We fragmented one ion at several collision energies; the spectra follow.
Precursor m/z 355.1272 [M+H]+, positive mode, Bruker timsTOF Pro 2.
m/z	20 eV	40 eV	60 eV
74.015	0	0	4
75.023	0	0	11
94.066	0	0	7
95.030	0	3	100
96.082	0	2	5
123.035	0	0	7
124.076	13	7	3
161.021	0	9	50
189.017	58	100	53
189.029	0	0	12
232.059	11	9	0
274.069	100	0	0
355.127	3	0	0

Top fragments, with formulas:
274.069 C12H11F3NO3+; 232.059 C10H9F3NO2+; 189.017 C8H4F3O2+; 161.021 C7H4F3O+; 75.023 C6H3+
Write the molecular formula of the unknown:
C17H17F3N2O3
In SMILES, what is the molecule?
Cn1cccc1C1COCCN1C(=O)c1cccc(OC(F)(F)F)c1
